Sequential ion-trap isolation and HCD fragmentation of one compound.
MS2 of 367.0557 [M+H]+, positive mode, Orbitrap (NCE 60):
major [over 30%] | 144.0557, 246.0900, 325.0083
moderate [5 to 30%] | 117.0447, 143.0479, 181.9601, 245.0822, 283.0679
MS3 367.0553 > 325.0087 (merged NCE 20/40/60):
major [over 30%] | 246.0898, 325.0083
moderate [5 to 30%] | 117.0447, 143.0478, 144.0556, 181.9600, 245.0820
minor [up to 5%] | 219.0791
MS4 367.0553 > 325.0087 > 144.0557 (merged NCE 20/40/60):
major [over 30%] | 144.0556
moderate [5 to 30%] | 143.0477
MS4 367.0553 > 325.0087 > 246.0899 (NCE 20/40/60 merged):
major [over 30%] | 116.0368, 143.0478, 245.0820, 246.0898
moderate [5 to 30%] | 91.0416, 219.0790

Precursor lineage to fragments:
C18H16BrN4+ -(C3H6)-> C15H10BrN4+ -(Br)-> C15H10N4+
- Which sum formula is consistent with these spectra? C18H15BrN4
- Predicted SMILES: CCCn1c(-c2ccc(Br)cc2)nc2nc3ccccc3nc21
- Substance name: 2-(4-bromophenyl)-1-propyl-1H-imidazo[4,5-b]quinoxaline
